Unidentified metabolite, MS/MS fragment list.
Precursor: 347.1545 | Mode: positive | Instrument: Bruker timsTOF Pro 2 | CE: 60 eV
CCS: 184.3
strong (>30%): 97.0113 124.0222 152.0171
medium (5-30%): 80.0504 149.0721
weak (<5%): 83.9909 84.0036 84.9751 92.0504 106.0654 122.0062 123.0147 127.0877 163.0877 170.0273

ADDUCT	[M+H]+
FORMULA	C17H22N4O2S
SMILES	COc1c(C2CCCN2C(=O)c2csc(C3CC3)n2)c(C)nn1C
NAME	2-cyclopropyl-4-[2-(5-methoxy-1,3-dimethyl-1H-pyrazol-4-yl)pyrrolidine-1-carbonyl]-1,3-thiazole
